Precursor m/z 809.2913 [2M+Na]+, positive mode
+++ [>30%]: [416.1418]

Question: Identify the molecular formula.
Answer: C22H23N3O2S
Question: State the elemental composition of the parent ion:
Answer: C44H46N6NaO4S2+
Question: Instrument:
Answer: Bruker timsTOF Pro 2
Question: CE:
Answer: 60 eV
Question: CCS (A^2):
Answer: 285.9
